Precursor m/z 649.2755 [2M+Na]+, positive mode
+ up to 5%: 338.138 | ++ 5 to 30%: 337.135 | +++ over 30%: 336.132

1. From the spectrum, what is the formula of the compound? C17H19N3O3
2. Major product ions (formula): 336.132 C17H19N3NaO3+
3. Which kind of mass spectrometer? Bruker timsTOF Pro 2
4. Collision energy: 60 eV
5. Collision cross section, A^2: 258.1
